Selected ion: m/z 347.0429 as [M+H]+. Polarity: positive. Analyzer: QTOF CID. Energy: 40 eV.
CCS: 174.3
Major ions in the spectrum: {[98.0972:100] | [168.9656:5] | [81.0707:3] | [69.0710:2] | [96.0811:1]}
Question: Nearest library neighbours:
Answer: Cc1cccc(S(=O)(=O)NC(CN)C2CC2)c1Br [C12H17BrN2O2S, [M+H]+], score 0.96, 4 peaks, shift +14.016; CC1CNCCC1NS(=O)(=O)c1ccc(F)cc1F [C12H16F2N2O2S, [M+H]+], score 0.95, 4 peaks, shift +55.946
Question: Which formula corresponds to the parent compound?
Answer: C13H19BrN2O2S
Question: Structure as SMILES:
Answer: Cc1cc(Br)cc(S(=O)(=O)NC2CCNC(C)C2)c1
